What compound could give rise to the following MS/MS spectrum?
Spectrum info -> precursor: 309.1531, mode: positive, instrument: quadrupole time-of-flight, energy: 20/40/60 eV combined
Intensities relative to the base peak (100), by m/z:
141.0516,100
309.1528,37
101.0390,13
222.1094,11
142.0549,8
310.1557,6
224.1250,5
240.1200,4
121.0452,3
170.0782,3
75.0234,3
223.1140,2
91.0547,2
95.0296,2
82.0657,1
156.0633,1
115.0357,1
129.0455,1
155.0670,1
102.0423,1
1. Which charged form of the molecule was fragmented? [M+H]+
2. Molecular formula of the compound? C15H18F2N4O
3. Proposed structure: Cc1ccc(F)c(CN2CCC(O)(Cn3ccnn3)C2)c1F
